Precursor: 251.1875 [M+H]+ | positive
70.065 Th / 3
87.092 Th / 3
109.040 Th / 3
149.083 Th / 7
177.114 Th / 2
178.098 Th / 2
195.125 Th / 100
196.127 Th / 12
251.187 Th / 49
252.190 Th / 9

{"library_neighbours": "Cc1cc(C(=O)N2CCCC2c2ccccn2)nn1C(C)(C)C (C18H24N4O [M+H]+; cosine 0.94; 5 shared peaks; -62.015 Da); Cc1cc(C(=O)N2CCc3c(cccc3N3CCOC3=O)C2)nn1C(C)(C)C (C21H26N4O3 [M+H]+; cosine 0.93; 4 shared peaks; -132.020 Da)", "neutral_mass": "250.1794", "candidate_formulas": "C10H23FN4O2 (-1.1 ppm), C11H27N2O2P (-3.2 ppm), C13H22N4O (+3.4 ppm), C12H27ClN2O (-3.9 ppm); 5 CHNOPSFCl formulas within 10 ppm", "formula": "C13H22N4O", "diagnostic_ions": "70.065 = pyrrolinium (proline/pyrrolidine immonium)", "groups": "amide, primary amine, pyrrolidine, pyrazole", "smiles": "Cc1cc(C(=O)N2CCC(N)C2)nn1C(C)(C)C", "instrument": "Bruker timsTOF Pro 2", "collision_energy": "20 eV", "ccs": "167.6"}
